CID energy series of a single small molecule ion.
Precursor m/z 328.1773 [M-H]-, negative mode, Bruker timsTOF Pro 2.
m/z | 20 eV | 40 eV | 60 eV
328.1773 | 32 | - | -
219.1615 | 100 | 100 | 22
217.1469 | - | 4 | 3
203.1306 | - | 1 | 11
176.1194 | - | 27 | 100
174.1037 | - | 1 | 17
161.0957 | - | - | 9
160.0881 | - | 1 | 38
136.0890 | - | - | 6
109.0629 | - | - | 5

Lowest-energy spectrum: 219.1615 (C12H19N4-) on top. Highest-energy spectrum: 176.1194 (C10H14N3-) on top.
1. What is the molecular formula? C17H23N5O2
2. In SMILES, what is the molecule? [nH]1nc(C(C)C)nc1C1CN(C(=O)Cc2ccon2)CC1C1CC1
